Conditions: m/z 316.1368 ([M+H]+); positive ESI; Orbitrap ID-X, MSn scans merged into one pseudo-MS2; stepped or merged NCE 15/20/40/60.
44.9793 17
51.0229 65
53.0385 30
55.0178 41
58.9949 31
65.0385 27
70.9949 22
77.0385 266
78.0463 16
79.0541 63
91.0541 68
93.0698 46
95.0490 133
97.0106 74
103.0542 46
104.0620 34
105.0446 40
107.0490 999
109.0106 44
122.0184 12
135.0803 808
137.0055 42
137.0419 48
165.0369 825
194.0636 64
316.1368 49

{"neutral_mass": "315.1293", "candidate_formulas": "C12H20F3NO5 (+0.5 ppm), C18H21NO2S (+0.7 ppm), C13H22ClN5S (+3.4 ppm), C13H16F3N5O (-3.7 ppm); 18 CHNOPSFCl formulas within 5 ppm", "formula": "C18H21NO2S", "precursor_ion": "C18H22NO2S+", "fragments": "194.0636 C10H12NOS+, 165.0369 C9H9OS+, 135.0803 C9H11O+, 107.0490 C7H7O+, 97.0106 C5H5S+, 95.0490 C6H7O+, 91.0541 C7H7+, 77.0385 C6H5+", "diagnostic_ions": "107.0490 = hydroxybenzyl, 91.0541 = benzyl/tropylium, 77.0385 = phenyl", "rdbe": "9", "smiles": "CCOc1ccc(CNC(=O)c2cc3c(s2)CCCC3)cc1"}
